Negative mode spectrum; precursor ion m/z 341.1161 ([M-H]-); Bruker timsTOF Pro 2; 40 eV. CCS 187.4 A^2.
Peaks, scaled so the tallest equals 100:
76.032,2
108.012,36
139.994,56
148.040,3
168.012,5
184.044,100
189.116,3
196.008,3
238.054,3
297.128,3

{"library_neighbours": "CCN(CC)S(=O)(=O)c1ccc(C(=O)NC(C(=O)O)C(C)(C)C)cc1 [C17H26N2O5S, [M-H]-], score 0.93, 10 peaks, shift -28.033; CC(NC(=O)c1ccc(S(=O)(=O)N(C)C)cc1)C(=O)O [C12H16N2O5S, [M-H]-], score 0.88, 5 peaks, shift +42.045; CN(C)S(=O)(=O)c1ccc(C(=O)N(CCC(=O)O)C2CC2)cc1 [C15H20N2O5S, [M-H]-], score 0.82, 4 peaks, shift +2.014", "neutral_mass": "342.1249", "formula": "C15H22N2O5S", "smiles": "CN(C)S(=O)(=O)c1ccc(C(=O)NC(C(=O)O)C(C)(C)C)cc1"}
